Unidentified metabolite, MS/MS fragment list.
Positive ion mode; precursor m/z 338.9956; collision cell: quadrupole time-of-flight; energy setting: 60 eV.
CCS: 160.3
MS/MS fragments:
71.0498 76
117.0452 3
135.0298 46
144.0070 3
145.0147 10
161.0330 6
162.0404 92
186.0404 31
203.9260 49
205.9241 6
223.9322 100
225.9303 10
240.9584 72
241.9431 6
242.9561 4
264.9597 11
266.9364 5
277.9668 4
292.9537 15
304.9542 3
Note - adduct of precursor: [M+H]+
Composition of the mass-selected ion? C11H11BrF3N2O2+
For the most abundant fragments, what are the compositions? 240.9584 C6H5BrF3N2+; 223.9322 C6H2BrF3N+; 203.9260 C6HBrF2N+; 162.0404 C6H5F3N2+; 71.0498 C4H7O+
Lost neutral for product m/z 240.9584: C5H6O2
Which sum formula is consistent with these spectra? C11H10BrF3N2O2
SMILES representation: O=C(Nc1cc(C(F)(F)F)c(Br)cn1)C1CCCO1
